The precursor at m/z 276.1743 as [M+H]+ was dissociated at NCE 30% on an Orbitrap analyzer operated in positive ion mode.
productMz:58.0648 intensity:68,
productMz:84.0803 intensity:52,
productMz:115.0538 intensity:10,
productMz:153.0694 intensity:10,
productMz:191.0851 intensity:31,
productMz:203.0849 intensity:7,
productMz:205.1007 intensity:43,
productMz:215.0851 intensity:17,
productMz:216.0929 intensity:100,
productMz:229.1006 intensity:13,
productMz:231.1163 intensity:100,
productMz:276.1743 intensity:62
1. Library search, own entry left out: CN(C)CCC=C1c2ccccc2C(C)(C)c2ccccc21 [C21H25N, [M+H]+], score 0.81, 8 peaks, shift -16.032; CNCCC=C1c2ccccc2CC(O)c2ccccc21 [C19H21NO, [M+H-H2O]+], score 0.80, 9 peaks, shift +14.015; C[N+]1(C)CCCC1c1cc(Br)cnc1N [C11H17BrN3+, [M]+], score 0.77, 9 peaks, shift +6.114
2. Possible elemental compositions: C10H19F2N7 (+0.1 ppm), C12H22F5N (-0.8 ppm), C12H25N3O2S (+1.0 ppm), C20H21N (-1.4 ppm), C7H20F3N7O (-4.1 ppm)
3. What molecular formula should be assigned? C20H21N
4. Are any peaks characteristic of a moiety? 58.0648 = dimethyliminium
5. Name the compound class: Benzenoids / Dibenzocycloheptenes
6. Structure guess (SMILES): CN(C)CCC=C1c2ccccc2C=Cc2ccccc21
7. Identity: cyclobenzaprine
